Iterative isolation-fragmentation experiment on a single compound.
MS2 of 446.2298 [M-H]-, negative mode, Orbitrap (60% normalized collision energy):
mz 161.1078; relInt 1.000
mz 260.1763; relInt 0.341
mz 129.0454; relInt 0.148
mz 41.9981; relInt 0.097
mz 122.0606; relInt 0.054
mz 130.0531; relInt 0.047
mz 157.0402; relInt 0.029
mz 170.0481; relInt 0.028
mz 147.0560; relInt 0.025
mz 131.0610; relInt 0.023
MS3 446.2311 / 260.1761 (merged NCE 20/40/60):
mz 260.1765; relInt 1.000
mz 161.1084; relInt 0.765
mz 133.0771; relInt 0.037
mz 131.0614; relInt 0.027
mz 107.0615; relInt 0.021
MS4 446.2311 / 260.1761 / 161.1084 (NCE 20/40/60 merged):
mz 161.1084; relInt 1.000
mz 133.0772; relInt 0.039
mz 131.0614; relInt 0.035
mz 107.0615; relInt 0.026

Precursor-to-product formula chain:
C24H28N7O2-, minus C9H6N4O gives C15H22N3O-, minus C5H9NO gives C10H13N2-
Question: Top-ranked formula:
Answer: C24H29N7O2
Question: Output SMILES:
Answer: CCCC(NC(=O)Cc1ccc(-n2cnnn2)cc1)C(=O)Nc1cccc(N2CCCC2)c1
